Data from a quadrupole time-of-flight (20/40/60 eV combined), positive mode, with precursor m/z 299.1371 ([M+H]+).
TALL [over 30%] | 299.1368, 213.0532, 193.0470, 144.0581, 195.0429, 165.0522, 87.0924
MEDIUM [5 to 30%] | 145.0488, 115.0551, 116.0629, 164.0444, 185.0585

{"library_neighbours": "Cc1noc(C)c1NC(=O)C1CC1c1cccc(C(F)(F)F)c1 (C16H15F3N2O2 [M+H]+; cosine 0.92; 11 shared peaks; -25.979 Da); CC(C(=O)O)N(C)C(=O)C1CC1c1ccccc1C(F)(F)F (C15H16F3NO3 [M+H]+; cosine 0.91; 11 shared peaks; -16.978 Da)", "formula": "C15H17F3N2O", "smiles": "NC1CCN(C(=O)C2CC2c2cccc(C(F)(F)F)c2)C1", "name": "1-{2-[3-(trifluoromethyl)phenyl]cyclopropanecarbonyl}pyrrolidin-3-amine"}
